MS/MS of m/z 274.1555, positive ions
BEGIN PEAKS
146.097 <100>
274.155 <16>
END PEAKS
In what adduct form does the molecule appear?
[M+H]+
If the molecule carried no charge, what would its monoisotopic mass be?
273.1477
Formula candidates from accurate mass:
C10H22F3N3S (-1.6 ppm), C15H19N3O2 (+1.8 ppm), C12H23ClF3N (+4.1 ppm); 12 CHNOPSFCl formulas within 10 ppm
From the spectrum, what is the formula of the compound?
C15H19N3O2
Calculated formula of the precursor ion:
C15H20N3O2+
Fragment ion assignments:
146.097 C10H12N+
Rings/DBs:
8
Structure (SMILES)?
CC1CN(CC(=O)N2CCNC(=O)C2)c2ccccc21
MS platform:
Bruker timsTOF Pro 2
Collision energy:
20 eV
CCS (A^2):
166.7
